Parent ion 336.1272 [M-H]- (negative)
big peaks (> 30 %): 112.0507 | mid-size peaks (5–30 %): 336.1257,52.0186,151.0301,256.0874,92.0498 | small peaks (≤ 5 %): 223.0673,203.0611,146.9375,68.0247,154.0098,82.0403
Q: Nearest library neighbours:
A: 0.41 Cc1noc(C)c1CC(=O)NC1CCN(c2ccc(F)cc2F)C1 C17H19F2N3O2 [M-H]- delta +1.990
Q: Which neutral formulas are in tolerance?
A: C12H21ClF5N3 (+0.2 ppm), C10H18ClF2N9 (+0.9 ppm), C15H17F2N5O2 (-1.6 ppm); 25 CHNOPSFCl formulas within 5 ppm
Q: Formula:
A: C15H17F2N5O2
Q: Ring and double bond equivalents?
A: 9
Q: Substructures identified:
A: methoxy; urea; benzene ring; pyrrolidine; aryl fluoride
Q: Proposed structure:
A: COCc1cn(C2CCN(C(=O)Nc3c(F)cccc3F)C2)nn1
Q: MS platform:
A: Orbitrap ID-X
Q: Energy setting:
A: NCE 20/30/60 merged
